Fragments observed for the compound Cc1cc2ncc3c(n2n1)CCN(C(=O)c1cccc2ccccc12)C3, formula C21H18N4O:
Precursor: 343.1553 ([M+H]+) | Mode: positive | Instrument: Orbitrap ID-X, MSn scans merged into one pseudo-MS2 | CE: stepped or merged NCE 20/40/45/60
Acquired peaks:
51.0229 7
53.0386 10
65.0385 11
75.0228 4
77.0385 12
80.0493 6
81.0446 4
92.0493 8
95.0490 8
119.0603 6
126.0463 7
127.0541 20
133.0759 4
145.0646 33
155.0490 68
155.0603 43
160.0868 66
172.0869 9
190.0974 5
343.1552 100
